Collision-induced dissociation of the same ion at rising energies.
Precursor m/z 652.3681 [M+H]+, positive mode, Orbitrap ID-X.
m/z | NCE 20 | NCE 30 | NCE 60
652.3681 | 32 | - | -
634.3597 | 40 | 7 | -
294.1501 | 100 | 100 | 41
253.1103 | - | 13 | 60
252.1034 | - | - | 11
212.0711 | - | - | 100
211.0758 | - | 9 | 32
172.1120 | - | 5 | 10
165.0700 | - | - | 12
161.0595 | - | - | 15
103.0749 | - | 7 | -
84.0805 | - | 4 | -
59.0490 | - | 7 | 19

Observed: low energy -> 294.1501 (C19H20NO2+) base peak; high energy -> 212.0711 (C13H10NO2+) base peak.
Write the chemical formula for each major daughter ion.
634.3597 C34H52NO10+; 294.1501 C19H20NO2+; 253.1103 C16H15NO2+; 252.1034 C16H14NO2+; 212.0711 C13H10NO2+; 211.0758 C14H11O2+; 161.0595 C10H9O2+; 59.0490 C3H7O+
Molecular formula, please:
C34H53NO11
Structural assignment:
C=CCN1CCC23c4c5ccc(O)c4OC2C(OCCOCCOCCOCCOCCOCCOCCOC)CCC3(O)C1C5
Compound:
Naloxegol
